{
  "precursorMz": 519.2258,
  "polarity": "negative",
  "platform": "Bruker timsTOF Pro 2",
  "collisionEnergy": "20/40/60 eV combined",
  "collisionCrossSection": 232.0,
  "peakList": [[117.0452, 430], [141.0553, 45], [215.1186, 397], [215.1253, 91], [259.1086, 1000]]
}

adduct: [2M-H]-
formula: C14H16N2O3
precursor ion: C28H31N4O6-
groups: carboxylic acid, amide, nitrile, benzene ring
smiles: CC(C)(CC(=O)O)CC(=O)Nc1cccc(C#N)c1
name: 4-[(3-cyanophenyl)carbamoyl]-3,3-dimethylbutanoic acid
